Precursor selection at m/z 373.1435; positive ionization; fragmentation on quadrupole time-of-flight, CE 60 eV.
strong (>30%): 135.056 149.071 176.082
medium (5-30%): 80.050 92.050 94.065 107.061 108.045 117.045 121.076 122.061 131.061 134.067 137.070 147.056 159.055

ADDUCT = [M+H]+
CANDIDATE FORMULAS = C15H30FO3PS2 (+1.1 ppm), C9H21F5N6O2S (-1.2 ppm), C19H21ClN4O2 (+2.5 ppm), C15H29ClO6S (-3.0 ppm), C14H18F6N4O (-6.1 ppm); 106 CHNOPSFCl formulas within 10 ppm
FORMULA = C19H21ClN4O2
FRAGMENTS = 176.082 C9H10N3O+, 149.071 C8H9N2O+, 147.056 C8H7N2O+, 117.045 C7H5N2+, 80.050 C5H6N+
SMILES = Cc1oc2nc(CN3CCC(Oc4cccc(Cl)c4)C3)nc(N)c2c1C
